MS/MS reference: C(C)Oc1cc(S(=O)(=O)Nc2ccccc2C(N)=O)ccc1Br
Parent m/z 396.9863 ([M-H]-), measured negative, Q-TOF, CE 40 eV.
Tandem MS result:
ProductMz Relative ion
303.984 1.000
260.978 0.354
78.919 0.243 Br-
210.964 0.126
181.053 0.071
396.984 0.068 C15H14BrN2O4S-
367.946 0.063 C13H9BrN2O4S-
259.972 0.042
185.930 0.038
224.060 0.038
302.977 0.033
CCS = 180.5
